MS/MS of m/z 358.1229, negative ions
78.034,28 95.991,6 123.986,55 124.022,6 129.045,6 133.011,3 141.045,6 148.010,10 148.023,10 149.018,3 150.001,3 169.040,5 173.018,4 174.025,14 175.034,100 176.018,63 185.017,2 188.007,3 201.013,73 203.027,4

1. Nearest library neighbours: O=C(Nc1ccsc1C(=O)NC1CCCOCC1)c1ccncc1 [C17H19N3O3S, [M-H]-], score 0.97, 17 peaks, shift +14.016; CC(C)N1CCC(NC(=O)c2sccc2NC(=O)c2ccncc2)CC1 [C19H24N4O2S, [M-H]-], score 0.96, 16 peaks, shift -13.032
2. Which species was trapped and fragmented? [M-H]-
3. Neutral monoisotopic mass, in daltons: 359.1304
4. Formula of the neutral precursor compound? C18H21N3O3S
5. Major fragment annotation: 201.013 C10H5N2OS-; 176.018 C9H6NOS-; 175.034 C9H7N2S-
6. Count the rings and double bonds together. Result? 10
7. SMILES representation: CC1(C)CC(NC(=O)c2sccc2NC(=O)c2ccncc2)CCO1
8. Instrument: Bruker timsTOF Pro 2
9. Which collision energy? 60 eV
10. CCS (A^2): 186.3
